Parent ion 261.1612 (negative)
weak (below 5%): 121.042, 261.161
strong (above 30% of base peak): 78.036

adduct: [M-H]-
formula: C15H22N2O2
smiles: CC(C)(C)C1OCCC1CNC(=O)c1ccncc1
instrument: Bruker timsTOF Pro 2
collision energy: 40 eV
ccs: 167.6
